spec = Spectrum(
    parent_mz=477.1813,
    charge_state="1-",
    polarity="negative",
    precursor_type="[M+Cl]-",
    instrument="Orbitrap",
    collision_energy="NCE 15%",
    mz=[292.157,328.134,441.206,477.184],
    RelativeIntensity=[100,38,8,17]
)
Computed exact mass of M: 442.2117
Possible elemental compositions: C25H26N6O2 (+0.4 ppm), C22H32F2N2O3S (+3.9 ppm), C17H30F4N6OS (-4.3 ppm), C12H30F4N8O3S (+4.8 ppm), C18H31FN8S2 (+4.9 ppm); 71 CHNOPSFCl formulas within 5 ppm
Empirical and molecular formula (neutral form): C25H26N6O2
Class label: Benzene and substituted derivatives
Write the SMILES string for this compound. COc1ccc(NC(=O)N2CCC3(C2)Nc2cccnc2N=C3NCc2ccccc2)cc1
